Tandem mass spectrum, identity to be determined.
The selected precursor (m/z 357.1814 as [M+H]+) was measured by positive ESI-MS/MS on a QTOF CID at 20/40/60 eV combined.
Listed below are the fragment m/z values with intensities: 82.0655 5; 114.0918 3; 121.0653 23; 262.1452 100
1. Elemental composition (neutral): C20H24N2O4
2. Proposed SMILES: COc1ccc(CC(=O)N2CC(OC)CC2COc2cccnc2)cc1
